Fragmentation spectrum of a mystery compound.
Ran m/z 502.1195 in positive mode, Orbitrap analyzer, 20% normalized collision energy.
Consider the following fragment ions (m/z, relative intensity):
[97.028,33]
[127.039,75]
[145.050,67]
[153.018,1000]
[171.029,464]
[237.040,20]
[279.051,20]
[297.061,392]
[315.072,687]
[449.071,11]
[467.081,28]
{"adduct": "[M+NH4]+", "formula": "C20H20O14", "smiles": "O=C(OCC1OC(OC(=O)c2cc(O)c(O)c(O)c2)C(O)C(O)C1O)c1cc(O)c(O)c(O)c1", "reported_from": "Phyllanthus emblica, Terminalia chebula, Vachellia tortilis, Vachellia nilotica and 4 more"}
